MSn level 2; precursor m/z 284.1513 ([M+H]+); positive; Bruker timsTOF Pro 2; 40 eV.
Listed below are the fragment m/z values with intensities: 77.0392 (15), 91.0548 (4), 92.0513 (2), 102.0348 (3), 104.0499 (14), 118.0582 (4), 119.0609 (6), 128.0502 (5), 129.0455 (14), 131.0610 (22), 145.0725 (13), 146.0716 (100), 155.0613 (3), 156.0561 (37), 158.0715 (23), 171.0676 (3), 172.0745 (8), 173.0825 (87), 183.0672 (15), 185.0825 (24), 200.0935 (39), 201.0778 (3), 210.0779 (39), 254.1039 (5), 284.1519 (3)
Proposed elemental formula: C15H17N5O. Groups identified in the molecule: benzene ring. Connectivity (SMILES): n1cn(-c2ccccc2)c(Cc2noc(C(C)CC)n2)n1.
